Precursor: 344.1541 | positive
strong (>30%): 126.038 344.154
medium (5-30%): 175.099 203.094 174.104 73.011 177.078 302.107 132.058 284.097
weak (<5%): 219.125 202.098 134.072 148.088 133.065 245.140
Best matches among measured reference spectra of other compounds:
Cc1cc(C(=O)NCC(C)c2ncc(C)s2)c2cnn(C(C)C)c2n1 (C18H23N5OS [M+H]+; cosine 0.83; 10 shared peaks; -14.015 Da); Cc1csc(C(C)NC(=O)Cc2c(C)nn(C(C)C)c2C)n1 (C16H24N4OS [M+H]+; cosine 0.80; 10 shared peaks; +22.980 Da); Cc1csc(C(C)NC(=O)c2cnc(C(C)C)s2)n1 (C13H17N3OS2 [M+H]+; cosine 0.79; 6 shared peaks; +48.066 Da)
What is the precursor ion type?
[M+H]+
Formulas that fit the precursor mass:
C17H21N5OS (+0.4 ppm), C15H23FN3O3P (+2.1 ppm), C12H27FN3O3PS (-7.7 ppm), C13H27ClFN3O2S (-8.2 ppm), C9H22FN7O4S (+8.8 ppm); 47 CHNOPSFCl formulas within 10 ppm
Neutral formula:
C17H21N5OS
What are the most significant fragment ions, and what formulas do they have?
302.107 C14H16N5OS+, 284.097 C14H14N5S+, 219.125 C11H15N4O+, 203.094 C10H11N4O+, 177.078 C8H9N4O+, 175.099 C9H11N4+, 174.104 C10H12N3+, 126.038 C6H8NS+
Substructures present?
amide, pyridine, pyrazole, thiazole
SMILES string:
Cc1cc(C(=O)NC(C)c2ncc(C)s2)c2cnn(C(C)C)c2n1
Instrument:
Bruker timsTOF Pro 2
Collision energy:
20/40/60 eV combined
Collision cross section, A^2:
190.1
